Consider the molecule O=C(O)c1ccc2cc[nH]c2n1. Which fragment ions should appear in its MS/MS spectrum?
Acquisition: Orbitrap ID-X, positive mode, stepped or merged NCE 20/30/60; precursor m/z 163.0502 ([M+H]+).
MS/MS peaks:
INTENSE (above 30% of base peak) | 163.050 [C8H7N2O2+] 135.055 [C7H7N2O+] 117.044 [C7H5N2+]
MODERATE (5-30%) | 145.040 [C8H5N2O+] 90.033 63.023
FAINT (below 5%) | 108.044
